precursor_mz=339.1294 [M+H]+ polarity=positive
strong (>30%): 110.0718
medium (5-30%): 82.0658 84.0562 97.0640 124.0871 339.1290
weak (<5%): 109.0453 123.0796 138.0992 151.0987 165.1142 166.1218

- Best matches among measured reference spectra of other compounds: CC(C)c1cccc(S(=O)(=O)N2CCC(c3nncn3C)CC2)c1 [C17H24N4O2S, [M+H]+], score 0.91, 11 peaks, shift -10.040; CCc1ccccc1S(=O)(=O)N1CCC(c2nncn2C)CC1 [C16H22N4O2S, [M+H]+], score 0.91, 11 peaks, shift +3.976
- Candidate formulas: C15H19FN4O2S (+2.5 ppm), C16H28Cl2OS (-4.9 ppm), C14H18F4N2O3 (-9.6 ppm); 72 CHNOPSFCl formulas within 10 ppm
- Neutral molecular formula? C15H19FN4O2S
- Exercise: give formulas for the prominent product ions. 124.0871 C6H10N3+, 110.0718 C5H8N3+, 82.0658 C5H8N+
- Annotated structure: Cc1cc(F)cc(S(=O)(=O)N2CCC(c3nncn3C)CC2)c1
- Which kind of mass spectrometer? Bruker timsTOF Pro 2
- Which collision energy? 40 eV
- CCS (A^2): 177.6
